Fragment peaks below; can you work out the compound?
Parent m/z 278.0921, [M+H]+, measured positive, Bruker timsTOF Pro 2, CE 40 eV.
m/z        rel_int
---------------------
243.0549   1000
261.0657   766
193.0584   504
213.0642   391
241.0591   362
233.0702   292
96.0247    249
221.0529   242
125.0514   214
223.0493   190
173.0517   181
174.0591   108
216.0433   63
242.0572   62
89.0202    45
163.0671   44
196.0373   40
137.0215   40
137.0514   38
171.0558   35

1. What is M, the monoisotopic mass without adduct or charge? 277.0838
2. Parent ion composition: C11H12F4N3O+
3. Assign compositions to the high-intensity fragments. 261.0657 C11H9F4N2O+; 243.0549 C11H7F4N2+; 241.0591 C11H8F3N2O+; 233.0702 C10H9F4N2+; 221.0529 C11H7F2N2O+; 174.0591 C10H7FN2+; 125.0514 C6H6FN2+; 96.0247 C5H3FN+
4. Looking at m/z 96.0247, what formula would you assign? C5H3FN+
5. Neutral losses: H3N (ammonia) to 261.0657, CH3NO (formamide (or NH3 + CO)) to 233.0702
6. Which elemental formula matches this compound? C11H11F4N3O
7. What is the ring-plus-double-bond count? 6
8. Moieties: amide; aniline nitrogen; pyridine; pyrrolidine; trifluoromethyl; aryl fluoride
9. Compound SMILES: NC(=O)C1CN(c2ncccc2F)CC1C(F)(F)F
